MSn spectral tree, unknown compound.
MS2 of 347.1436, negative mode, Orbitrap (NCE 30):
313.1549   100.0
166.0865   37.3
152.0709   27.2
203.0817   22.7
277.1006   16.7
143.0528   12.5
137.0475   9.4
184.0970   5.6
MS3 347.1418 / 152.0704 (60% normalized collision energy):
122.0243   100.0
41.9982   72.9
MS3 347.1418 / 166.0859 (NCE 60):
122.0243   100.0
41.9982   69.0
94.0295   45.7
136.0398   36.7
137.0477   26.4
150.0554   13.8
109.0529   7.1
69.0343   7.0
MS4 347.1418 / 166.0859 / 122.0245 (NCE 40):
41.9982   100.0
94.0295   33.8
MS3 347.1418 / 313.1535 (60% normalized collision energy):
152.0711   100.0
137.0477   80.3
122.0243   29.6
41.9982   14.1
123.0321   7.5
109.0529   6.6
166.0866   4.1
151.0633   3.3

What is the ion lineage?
C18H23N2O3S-, minus H2S gives C18H21N2O3-
Question: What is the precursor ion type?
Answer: [M-H]-
Question: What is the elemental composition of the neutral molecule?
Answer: C18H24N2O3S
Question: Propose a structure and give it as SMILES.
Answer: CCC1SC(CC)C(=O)N(CC(=O)Nc2cccc(C)c2C)C1=O
